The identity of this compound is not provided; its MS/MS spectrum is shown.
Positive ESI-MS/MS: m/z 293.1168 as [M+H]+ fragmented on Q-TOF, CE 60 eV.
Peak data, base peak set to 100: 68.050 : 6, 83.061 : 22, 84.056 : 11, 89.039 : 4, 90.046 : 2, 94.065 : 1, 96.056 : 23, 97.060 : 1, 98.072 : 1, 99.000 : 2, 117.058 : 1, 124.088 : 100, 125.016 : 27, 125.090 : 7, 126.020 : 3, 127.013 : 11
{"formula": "C14H17ClN4O", "smiles": "Cc1nc(C(C)(C)NC(=O)Cc2ccc(Cl)cc2)n[nH]1"}
